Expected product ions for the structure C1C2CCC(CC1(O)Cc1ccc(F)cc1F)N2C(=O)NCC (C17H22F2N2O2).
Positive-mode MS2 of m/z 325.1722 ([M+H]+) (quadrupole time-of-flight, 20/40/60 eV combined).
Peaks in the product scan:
# m/z	intensité %
77.039	3.3
79.055	7.8
84.082	5.2
105.070	3.9
127.036	100.0
141.052	5.4
153.052	6.0
165.052	2.0
171.061	3.2
177.052	3.7
191.068	6.0
219.099	13.1
254.136	61.6
262.105	3.2
280.115	2.8
325.173	82.2
